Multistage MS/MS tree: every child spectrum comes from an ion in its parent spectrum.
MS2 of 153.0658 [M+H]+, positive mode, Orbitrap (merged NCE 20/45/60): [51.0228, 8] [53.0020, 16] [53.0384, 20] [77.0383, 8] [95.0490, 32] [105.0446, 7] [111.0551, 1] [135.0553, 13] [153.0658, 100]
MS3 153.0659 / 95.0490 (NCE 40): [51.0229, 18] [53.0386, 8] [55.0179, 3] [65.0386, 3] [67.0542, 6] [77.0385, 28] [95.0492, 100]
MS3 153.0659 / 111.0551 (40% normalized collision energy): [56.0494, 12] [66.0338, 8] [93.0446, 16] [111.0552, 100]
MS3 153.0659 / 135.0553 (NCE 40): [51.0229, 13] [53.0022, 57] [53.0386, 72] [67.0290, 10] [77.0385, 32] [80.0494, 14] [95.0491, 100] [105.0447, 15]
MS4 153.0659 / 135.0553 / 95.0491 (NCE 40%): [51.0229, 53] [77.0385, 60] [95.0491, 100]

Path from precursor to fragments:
C7H9N2O2+, minus CH2N2O gives C6H7O+
C7H9N2O2+, minus C2H2O gives C5H7N2O+
C7H9N2O2+, minus H2O gives C7H7N2O+, minus CN2 gives C6H7O+
Question: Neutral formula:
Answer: C7H8N2O2
Question: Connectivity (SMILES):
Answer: c1(C(=O)O)cc(C2CC2)[nH]n1
